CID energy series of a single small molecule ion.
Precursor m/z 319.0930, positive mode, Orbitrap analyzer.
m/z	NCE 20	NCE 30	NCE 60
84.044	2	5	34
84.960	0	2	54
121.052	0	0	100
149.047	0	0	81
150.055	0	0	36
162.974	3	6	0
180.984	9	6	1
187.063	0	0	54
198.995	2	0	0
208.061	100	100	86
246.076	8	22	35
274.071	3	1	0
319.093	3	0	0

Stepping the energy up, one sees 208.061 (C10H10NO4+) lose its lead to 121.052 (C7H7NO+).
{"adduct": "[M+H]+", "fragments": "246.076 C13H12NO4+, 208.061 C10H10NO4+, 187.063 C11H9NO2+, 150.055 C8H8NO2+, 149.047 C8H7NO2+, 121.052 C7H7NO+, 84.044 C4H6NO+", "formula": "C15H14N2O6", "smiles": "O=C(O)COc1cccc2c1CN(C1CCC(=O)NC1=O)C2=O"}
